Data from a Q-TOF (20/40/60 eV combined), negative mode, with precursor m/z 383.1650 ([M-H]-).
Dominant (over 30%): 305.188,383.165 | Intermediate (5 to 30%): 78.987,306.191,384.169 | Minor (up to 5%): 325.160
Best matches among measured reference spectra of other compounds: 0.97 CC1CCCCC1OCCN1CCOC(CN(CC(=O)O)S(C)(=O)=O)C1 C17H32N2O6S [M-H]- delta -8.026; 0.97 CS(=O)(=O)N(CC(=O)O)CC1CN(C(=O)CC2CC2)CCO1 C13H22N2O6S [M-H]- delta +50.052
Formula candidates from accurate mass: C17H34FO2PS2 (+0.2 ppm), C18H28N2O5S (+1.0 ppm), C16H25ClF4N4 (+4.9 ppm), C11H25FN8O4S (+5.0 ppm), C20H30FO2PS (+9.0 ppm); 89 CHNOPSFCl formulas within 10 ppm
What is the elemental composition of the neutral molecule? C18H28N2O5S
How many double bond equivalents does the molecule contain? 6
Identify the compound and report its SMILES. Cc1ccccc1CCCN1CCOC(CN(CC(=O)O)S(C)(=O)=O)C1
